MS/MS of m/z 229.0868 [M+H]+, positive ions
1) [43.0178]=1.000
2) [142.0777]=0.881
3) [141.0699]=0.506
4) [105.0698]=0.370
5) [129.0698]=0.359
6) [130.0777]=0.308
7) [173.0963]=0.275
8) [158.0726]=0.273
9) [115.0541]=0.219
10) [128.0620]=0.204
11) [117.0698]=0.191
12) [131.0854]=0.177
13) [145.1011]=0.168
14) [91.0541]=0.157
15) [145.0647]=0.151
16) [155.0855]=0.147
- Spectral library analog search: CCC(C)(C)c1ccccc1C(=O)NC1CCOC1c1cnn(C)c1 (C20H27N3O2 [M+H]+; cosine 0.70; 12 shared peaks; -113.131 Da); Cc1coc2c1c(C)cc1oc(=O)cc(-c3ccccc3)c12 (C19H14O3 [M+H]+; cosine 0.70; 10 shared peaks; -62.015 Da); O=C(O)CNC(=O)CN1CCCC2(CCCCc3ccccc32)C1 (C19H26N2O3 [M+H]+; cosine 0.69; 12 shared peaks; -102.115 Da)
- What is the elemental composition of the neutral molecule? C14H12O3
- Proposed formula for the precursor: C14H13O3+
- Chemical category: Furanocoumarins
- Identify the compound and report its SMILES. Cc1cc2cc3c(C)cc(=O)oc3c(C)c2o1
- Which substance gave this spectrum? trioxsalen
- Detected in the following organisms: Apium graveolens
- Instrument: Orbitrap ID-X
- Which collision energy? 60% (normalized)
